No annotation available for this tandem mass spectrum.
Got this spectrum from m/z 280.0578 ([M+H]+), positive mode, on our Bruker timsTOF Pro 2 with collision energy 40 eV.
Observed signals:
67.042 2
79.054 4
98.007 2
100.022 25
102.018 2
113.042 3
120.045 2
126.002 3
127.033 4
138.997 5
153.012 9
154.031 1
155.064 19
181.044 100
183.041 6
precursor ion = C12H14N3OS2+
fragments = 181.044 C8H9N2OS+, 155.064 C7H11N2S+, 153.012 C6H5N2OS+, 138.997 C5H3N2OS+, 100.022 C4H6NS+
formula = C12H13N3OS2
rdbe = 8
smiles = O=C(Nc1ccsc1)Nc1nc2c(s1)CCCC2
